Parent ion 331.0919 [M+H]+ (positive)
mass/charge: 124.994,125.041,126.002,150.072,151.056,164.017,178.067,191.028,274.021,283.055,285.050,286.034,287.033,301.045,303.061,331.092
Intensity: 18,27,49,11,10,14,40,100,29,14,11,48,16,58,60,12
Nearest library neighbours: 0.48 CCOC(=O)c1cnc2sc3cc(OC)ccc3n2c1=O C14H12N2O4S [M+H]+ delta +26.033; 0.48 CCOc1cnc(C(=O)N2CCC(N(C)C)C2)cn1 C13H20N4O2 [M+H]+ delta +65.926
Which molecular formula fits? C17H15FN2O2S
Which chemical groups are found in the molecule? benzene ring, thiophene, pyrimidine, aryl fluoride
Structure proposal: CCOc1ccc(C=C(C)c2nc3sccc3c(=O)[nH]2)cc1F
Instrument: Bruker timsTOF Pro 2
Which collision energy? 40 eV
CCS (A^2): 183.2
